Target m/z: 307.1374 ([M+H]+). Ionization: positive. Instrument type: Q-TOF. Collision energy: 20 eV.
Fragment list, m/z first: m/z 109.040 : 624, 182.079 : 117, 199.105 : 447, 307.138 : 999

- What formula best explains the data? C15H16F2N4O
- Top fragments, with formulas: 199.105 C10H13F2N2+; 182.079 C10H10F2N+; 109.040 C5H5N2O+
- What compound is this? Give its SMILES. Cc1[nH]ncc1C(=O)NC1CCN(c2ccc(F)cc2F)C1
